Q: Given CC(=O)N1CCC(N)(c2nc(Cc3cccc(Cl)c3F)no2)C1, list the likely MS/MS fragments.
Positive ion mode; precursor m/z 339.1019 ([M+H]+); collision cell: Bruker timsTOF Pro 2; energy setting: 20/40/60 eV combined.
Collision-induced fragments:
85.0761 : 100% <C4H9N2+> | 127.0870 : 89% <C6H11N2O+> | 339.1020 : 38% <C15H17ClFN4O2+> | 143.0062 : 30% <C7H5ClF+> | 297.0911 : 9% <C13H15ClFN4O+> | 310.0757 : 8% <C14H14ClFN3O2+>
150.0593 : 6% <C8H7FN2+> | 98.0602 : 5% <C5H8NO+> | 68.0495 : 4% <C4H6N+> | 213.0229 : 4% <C9H7ClFN2O+> | 155.0822 : 3%
CCS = 165.5
